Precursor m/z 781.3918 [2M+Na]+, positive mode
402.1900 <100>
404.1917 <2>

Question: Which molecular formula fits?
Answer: C21H25N5O2
Question: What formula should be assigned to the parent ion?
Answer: C42H50N10NaO4+
Question: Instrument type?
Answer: Bruker timsTOF Pro 2
Question: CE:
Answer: 60 eV
Question: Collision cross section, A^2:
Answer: 281.2
